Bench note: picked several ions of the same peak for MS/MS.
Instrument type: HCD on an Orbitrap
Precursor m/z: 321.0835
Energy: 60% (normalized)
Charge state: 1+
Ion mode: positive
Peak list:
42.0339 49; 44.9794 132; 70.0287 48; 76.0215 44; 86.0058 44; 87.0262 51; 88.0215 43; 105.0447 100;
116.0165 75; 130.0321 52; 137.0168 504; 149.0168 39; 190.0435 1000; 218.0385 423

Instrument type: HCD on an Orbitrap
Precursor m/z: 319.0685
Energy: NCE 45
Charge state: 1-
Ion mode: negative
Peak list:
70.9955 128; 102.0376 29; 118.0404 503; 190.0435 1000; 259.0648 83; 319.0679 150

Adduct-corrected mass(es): 320.0762 from 321.0835 as [M+H]+, 320.0758 from 319.0685 as [M-H]-.
Neutral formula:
C14H16N4OS2
Fragment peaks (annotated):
from the [M+H]+ precursor, 218.0385 C10H8N3OS+, 190.0435 C9H8N3S+, 137.0168 C6H5N2S+, 116.0165 C4H6NOS+, 44.9794 CHS+
Give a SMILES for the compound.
Cc1nc(Nc2ccccn2)sc1C(=O)N1CCSCC1
Substance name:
N-[4-METHYL-5-(THIOMORPHOLINE-4-CARBONYL)-1,3-THIAZOL-2-YL]PYRIDIN-2-AMINE
